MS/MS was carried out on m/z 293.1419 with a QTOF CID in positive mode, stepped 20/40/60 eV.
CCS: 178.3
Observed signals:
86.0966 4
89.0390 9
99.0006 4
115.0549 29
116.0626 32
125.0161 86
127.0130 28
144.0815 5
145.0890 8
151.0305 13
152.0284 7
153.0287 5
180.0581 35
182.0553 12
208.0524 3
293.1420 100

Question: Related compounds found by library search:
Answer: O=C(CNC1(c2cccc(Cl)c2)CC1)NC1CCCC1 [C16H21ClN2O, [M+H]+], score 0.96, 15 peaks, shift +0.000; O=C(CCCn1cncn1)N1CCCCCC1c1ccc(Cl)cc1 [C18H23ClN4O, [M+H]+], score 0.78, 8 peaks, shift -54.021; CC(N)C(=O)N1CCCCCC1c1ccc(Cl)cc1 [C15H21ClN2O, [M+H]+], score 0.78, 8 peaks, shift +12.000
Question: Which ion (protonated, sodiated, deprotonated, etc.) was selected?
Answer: [M+H]+
Question: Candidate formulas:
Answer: C11H18F2N4O3 (-0.3 ppm), C16H21ClN2O (+1.3 ppm), C14H26ClO2P (-4.4 ppm); 25 CHNOPSFCl formulas within 10 ppm
Question: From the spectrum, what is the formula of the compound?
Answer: C16H21ClN2O
Question: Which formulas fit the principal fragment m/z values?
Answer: 180.0581 C10H11ClN+; 151.0305 C9H8Cl+; 125.0161 C7H6Cl+; 116.0626 C9H8+; 115.0549 C9H7+
Question: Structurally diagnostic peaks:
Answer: 125.0161 = chlorobenzyl
Question: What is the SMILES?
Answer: C1CC(CNC(=O)CNC2(c3cccc(Cl)c3)CC2)C1
